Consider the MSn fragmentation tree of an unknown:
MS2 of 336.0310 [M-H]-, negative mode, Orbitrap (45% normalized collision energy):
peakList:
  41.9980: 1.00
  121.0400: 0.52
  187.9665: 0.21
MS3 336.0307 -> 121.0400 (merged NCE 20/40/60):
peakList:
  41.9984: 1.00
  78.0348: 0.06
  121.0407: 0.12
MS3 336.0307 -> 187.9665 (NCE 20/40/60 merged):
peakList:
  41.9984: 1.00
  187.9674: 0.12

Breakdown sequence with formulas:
C15H12Cl2N3O2- -(C9H7Cl2NO)-> C6H5N2O-
C15H12Cl2N3O2- -(C8H8N2O)-> C7H4Cl2NO-
Question: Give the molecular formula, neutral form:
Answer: C15H13Cl2N3O2
Question: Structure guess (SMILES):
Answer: O=C(NCCNC(=O)c1ccc(Cl)c(Cl)c1)c1ccncc1
